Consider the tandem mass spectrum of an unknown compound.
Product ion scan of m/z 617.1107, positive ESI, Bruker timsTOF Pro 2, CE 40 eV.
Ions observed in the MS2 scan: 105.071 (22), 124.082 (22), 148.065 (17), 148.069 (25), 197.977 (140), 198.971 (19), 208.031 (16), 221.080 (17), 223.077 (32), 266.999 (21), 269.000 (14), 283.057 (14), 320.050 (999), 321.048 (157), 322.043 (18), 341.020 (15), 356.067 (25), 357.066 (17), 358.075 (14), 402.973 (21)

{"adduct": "[2M+Na]+", "formula": "C12H15N3O2S2", "smiles": "CCc1nnc(NS(=O)(=O)Cc2ccccc2C)s1"}
